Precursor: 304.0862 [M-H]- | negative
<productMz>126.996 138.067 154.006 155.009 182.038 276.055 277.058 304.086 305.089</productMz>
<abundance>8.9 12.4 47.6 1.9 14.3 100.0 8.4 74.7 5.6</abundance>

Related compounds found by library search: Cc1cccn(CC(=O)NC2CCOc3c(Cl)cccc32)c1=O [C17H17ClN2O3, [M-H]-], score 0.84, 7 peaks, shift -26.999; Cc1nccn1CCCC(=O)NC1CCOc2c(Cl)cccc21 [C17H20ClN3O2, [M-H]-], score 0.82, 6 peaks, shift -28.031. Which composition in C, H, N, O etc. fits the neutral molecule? C15H16ClN3O2. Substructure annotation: amide; benzene ring; pyrazole; aryl chloride. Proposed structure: Cc1cnn(CC(=O)NC2CCOc3c(Cl)cccc32)c1. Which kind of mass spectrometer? Bruker timsTOF Pro 2. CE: 20 eV. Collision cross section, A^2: 173.8.
